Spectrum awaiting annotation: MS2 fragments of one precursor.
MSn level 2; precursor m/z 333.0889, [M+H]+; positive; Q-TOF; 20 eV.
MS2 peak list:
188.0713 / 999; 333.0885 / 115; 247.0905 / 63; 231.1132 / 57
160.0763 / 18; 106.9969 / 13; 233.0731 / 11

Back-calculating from [M+H]+, 333.0889 - 1.0073 yields a neutral mass of 332.0816 Da.
Of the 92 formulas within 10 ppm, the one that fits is C14H15F3N2O2S (+3.0 ppm, RDBE 7).
Working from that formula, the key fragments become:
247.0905 C13H15N2OS+, loss of CHF3O
231.1132 C13H15N2O2+, loss of CHF3S
Matched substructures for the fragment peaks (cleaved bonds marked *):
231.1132 *CCNC(=O)c1cccc(N2CCCC2=O)c1
This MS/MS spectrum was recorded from O=C(NCCSC(F)(F)F)c1cccc(N2CCCC2=O)c1, which has the formula C14H15F3N2O2S.
Positional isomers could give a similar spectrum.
